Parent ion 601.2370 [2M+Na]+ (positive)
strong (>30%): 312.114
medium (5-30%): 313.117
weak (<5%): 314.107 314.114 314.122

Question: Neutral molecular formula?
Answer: C15H19N3OS
Question: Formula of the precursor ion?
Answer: C30H38N6NaO2S2+
Question: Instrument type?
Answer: Bruker timsTOF Pro 2
Question: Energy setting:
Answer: stepped 20/40/60 eV
Question: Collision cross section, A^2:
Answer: 264.8
